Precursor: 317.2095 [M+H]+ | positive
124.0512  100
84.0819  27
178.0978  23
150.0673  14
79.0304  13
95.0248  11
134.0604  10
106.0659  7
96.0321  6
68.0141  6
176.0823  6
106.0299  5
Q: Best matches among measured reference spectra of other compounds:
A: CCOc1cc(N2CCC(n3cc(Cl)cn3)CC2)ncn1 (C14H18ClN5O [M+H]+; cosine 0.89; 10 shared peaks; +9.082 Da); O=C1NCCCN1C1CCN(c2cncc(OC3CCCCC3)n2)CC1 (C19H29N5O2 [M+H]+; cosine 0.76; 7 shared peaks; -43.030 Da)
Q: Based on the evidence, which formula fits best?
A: C16H24N6O
Q: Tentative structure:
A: CCOc1cc(N2CCC(n3cc(N(C)C)cn3)CC2)ncn1
Q: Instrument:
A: Bruker timsTOF Pro 2
Q: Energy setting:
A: 60 eV
